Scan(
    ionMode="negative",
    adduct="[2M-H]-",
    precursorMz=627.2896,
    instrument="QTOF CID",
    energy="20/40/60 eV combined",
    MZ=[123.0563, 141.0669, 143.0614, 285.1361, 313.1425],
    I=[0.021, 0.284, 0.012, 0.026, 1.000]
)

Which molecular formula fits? C15H18N6O2. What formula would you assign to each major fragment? 313.1425 C15H17N6O2-, 141.0669 C6H9N2O2-. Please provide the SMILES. CC(NC(=O)C1CCCC(=O)N1)c1ccc(-c2nn[nH]n2)cc1.
